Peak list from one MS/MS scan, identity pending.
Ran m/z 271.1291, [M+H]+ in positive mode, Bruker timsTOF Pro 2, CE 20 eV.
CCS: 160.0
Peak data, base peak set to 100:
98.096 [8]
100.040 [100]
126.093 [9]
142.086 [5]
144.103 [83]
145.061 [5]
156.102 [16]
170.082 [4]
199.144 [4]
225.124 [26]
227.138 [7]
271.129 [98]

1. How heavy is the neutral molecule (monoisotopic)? 270.1216
2. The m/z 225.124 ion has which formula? C11H17N2O3+
3. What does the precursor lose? CO2 (carbon dioxide) to 227.138; CH2O2 (formic acid (or H2O + CO)) to 225.124
4. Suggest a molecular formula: C12H18N2O5
5. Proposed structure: CN1C(=O)OCC1C(=O)N1CCC(C)(C(=O)O)CC1
